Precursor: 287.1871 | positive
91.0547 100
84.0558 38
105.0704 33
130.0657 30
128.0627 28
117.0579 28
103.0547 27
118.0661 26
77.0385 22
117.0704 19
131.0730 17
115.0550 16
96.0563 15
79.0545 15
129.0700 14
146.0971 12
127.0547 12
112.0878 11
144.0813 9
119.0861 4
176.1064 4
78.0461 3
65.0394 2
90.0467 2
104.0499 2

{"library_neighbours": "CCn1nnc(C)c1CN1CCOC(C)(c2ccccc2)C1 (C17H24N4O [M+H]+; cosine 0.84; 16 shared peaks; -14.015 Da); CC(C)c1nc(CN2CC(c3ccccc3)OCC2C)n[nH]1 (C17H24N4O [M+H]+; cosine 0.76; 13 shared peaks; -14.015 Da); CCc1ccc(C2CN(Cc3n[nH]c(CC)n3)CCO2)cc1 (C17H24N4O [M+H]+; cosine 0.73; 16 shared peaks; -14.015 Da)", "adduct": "[M+H]+", "formula": "C16H22N4O", "fragments": "130.0657 C9H8N+; 128.0627 C10H8+; 118.0661 C8H8N+; 117.0579 C8H7N+; 105.0704 C8H9+; 103.0547 C8H7+; 91.0547 C7H7+; 84.0558 C3H6N3+", "smiles": "CCn1nnc(C)c1CN1CCOC(c2ccccc2)C1", "instrument": "Bruker timsTOF Pro 2", "collision_energy": "60 eV", "ccs": "172.0"}
